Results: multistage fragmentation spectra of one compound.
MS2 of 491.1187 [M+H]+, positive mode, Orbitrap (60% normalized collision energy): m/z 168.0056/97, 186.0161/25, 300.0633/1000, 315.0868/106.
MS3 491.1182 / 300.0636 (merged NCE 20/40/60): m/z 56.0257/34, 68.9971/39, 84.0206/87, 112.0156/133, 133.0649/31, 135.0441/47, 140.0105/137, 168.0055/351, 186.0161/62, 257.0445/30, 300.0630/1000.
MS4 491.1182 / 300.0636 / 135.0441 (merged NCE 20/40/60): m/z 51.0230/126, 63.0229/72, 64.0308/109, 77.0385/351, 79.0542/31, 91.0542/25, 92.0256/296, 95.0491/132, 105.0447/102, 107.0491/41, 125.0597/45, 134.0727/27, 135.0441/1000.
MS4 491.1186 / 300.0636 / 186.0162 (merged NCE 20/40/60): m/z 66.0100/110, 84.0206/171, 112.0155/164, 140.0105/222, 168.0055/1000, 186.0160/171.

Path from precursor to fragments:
C23H23O12+, minus C7H11O6 gives C16H12O6+
{"formula": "C23H22O12", "np_class": "Shikimates and Phenylpropanoids > Flavonoids > Flavones", "smiles": "COc1ccc(-c2cc(=O)c3c(O)c(OC)c(OC4OC(C(=O)O)C(O)C(O)C4O)cc3o2)cc1", "name": "Comanthoside B"}
